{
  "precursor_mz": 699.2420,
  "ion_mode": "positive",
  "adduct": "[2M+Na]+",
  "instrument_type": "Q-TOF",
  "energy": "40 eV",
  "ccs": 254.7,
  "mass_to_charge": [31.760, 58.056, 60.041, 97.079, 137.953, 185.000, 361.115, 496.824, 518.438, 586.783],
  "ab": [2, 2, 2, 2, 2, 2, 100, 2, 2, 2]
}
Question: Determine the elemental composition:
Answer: C14H19ClN6O2
Question: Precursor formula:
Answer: C28H38Cl2N12NaO4+
Question: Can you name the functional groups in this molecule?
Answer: amide; methoxy; pyrrolidine; pyrazole; aryl chloride
Question: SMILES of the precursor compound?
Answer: COC1CC(Cn2ccc(N)n2)N(C(=O)c2nn(C)cc2Cl)C1
